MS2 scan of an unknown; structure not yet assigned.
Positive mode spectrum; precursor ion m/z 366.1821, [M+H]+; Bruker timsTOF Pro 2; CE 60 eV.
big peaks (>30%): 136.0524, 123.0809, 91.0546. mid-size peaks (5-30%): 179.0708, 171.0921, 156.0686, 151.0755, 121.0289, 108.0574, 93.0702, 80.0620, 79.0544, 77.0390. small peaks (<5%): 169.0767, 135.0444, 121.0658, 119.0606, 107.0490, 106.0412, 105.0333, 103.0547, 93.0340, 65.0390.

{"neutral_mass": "365.1739", "precursor_ion": "C21H24N3O3+", "formula": "C21H23N3O3", "rdbe": "12", "groups": "amide, methoxy, benzene ring, pyrrolidine, imidazole", "smiles": "COc1cc(C(=O)N2CCCC2c2nc3ccccc3[nH]2)cc(OC)c1C"}
